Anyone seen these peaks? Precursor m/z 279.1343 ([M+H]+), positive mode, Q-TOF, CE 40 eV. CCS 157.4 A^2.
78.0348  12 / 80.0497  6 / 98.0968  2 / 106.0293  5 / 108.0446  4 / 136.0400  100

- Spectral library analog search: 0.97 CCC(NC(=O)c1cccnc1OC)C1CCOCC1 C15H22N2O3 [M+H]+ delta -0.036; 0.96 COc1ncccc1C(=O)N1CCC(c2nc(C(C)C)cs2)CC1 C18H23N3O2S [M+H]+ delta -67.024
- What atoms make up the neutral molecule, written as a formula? C14H18N2O4
- Fragmentation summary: 136.0400 C7H6NO2+, 80.0497 C5H6N+, 78.0348 C5H4N+
- Name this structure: 1-(2-methoxypyridine-3-amido)cyclohexane-1-carboxylic acid
- Molecular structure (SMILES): COc1ncccc1C(=O)NC1(C(=O)O)CCCCC1
